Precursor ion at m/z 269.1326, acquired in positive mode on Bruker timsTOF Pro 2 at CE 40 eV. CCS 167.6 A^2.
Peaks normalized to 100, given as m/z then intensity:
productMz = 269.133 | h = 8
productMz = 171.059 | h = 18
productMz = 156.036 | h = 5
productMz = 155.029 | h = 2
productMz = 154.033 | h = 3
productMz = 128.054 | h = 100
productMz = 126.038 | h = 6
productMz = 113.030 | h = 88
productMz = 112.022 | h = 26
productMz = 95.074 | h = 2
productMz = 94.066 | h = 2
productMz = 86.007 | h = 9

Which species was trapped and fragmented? [M+H]+
Empirical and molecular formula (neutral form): C13H20N2O2S
What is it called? N-(oxepan-4-yl)-2-(propan-2-yl)-1,3-thiazole-5-carboxamide
Compound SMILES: CC(C)c1ncc(C(=O)NC2CCCOCC2)s1
